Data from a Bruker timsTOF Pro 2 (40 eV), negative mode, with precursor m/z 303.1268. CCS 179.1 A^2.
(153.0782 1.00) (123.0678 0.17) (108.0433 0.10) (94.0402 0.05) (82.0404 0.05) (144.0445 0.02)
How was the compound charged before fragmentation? [M-H]-. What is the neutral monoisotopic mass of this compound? 304.1336. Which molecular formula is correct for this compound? C15H17FN4O2. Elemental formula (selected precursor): C15H16FN4O2-. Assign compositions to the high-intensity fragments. 153.0782 C6H9N4O-; 123.0678 C5H7N4-; 94.0402 C4H4N3-; 82.0404 C3H4N3-. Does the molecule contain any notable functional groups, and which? amide; benzene ring; morpholine; aryl fluoride. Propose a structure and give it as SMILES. O=C(CCc1ccccc1F)N1CCOC(c2nc[nH]n2)C1.
